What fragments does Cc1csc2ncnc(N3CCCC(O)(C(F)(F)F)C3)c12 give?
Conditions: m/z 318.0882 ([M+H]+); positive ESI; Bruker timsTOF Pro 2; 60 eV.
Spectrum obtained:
mz,I,ion
124.022,158,
138.025,132,
149.017,375,C7H5N2S+
150.025,571,C7H6N2S+
151.032,397,C7H7N2S+
165.041,113,
166.044,87,C7H8N3S+
178.043,999,C8H8N3S+
180.059,88,C8H10N3S+
192.059,121,C9H10N3S+
272.047,361,C11H9F3N3S+
Ion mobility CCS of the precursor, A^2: 161.5
